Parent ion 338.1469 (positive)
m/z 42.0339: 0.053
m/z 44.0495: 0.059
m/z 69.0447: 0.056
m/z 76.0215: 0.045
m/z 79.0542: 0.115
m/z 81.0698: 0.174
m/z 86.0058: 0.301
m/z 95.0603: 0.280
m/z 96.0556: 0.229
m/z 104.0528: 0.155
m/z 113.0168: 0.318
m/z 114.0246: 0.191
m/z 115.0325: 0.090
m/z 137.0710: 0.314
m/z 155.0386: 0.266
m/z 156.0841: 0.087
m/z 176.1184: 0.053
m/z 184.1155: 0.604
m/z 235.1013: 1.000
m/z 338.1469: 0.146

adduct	[M+H]+
formula	C15H23N5S2
fragments	235.1013 C11H15N4S+; 184.1155 C10H18NS+; 155.0386 C5H7N4S+; 86.0058 C3H4NS+; 81.0698 C6H9+
smiles	Cc1cn2nc(NCC3(N4CCSCC4)CCCC3)sc2n1
instrument	Orbitrap ID-X, MSn scans merged into one pseudo-MS2
collision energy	stepped or merged NCE 20/30/40/60
